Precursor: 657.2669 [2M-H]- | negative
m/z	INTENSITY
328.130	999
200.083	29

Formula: C17H19N3O4. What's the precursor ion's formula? C34H37N6O8-. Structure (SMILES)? O=C(c1ccc(Cn2cccn2)cc1)N1CCC(O)(C(=O)O)CC1. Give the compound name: 4-hydroxy-1-{4-[(1H-pyrazol-1-yl)methyl]benzoyl}piperidine-4-carboxylic acid. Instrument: Bruker timsTOF Pro 2. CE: 40 eV. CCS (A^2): 248.8.
